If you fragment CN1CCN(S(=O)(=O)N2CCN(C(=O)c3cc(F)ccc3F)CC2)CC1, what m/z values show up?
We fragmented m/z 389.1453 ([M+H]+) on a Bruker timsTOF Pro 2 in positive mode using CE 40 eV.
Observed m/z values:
+++ 30-100%: [99.092; 163.054]
++ 5-30%: [97.077]
+ 0-5%: [70.066]
CCS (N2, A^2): 179.3
